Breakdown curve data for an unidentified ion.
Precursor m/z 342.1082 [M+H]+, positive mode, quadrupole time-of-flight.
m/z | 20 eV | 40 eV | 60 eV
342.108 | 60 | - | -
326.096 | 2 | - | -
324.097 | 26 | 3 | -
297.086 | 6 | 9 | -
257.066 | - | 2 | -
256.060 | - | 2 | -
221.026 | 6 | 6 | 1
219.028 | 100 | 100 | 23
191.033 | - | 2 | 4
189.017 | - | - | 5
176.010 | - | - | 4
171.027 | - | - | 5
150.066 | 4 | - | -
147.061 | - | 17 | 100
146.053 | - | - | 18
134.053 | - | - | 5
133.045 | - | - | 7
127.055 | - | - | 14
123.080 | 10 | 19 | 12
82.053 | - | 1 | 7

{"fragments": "324.097 C18H15FN3S+, 219.028 C12H8FOS+", "formula": "C18H16FN3OS", "smiles": "Cc1nccc(CNC(=O)c2cc(-c3ccc(F)cc3)c(C)s2)n1"}
